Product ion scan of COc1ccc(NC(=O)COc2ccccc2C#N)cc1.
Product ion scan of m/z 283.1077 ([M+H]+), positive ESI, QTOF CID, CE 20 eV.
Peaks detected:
{"peaks": [[120.045, 9, "C7H6NO+"], [121.065, 24], [123.068, 20, "C7H9NO+"], [124.076, 20, "C7H10NO+"], [132.045, 32, "C8H6NO+"], [136.076, 100, "C8H10NO+"], [147.068, 11, "C9H9NO+"], [150.056, 15, "C8H8NO2+"], [164.071, 18, "C9H10NO2+"], [165.079, 61, "C9H11NO2+"], [265.097, 13, "C16H13N2O2+"], [283.108, 53, "C16H15N2O3+"]]}
CCS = 164.0
